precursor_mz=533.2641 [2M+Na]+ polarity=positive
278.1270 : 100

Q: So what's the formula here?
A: C15H17N3O
Q: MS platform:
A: Bruker timsTOF Pro 2
Q: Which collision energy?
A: stepped 20/40/60 eV
Q: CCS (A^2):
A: 246.1
